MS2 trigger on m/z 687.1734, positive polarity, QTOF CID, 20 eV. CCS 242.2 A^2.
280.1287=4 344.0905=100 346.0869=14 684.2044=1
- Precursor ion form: [2M+H]+
- Calc. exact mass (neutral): 343.0824
- Formula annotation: C14H18FN3O2S2
